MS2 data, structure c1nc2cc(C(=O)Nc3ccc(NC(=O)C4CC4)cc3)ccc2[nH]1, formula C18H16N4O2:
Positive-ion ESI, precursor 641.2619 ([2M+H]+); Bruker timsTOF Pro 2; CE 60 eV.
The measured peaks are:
strong (>30%): 145.0410 [C8H5N2O+] 253.1096 [C14H13N4O+]
medium (5-30%): 129.1022 159.0905 [C10H11N2+] 303.1248 [C18H15N4O+]
CCS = 247.0
